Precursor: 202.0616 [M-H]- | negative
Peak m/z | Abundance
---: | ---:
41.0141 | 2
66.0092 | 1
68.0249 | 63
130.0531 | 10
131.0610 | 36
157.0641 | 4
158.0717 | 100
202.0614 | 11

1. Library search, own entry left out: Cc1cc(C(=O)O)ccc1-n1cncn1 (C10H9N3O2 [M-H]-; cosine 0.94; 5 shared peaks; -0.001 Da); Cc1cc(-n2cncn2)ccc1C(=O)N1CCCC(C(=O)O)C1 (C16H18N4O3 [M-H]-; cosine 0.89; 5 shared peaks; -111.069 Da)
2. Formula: C10H9N3O2
3. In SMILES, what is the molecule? Cc1cc(-n2cncn2)ccc1C(=O)O
4. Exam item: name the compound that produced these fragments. 2-methyl-4-(1H-1,2,4-triazol-1-yl)benzoic acid
5. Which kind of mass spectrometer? Orbitrap ID-X
6. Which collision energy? merged NCE 20/30/60
